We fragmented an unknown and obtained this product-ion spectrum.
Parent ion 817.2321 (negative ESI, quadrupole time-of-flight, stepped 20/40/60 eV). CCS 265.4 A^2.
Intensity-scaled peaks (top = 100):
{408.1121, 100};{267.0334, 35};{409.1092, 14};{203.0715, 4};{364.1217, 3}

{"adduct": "[2M-H]-", "formula": "C19H23NO7S", "name": "1-{[2-(ethoxycarbonyl)-3-methyl-1-benzofuran-5-yl]sulfonyl}azepane-2-carboxylic acid", "smiles": "O(CC)C(=O)c1oc2ccc(S(=O)(=O)N3CCCCCC3C(=O)O)cc2c1C"}
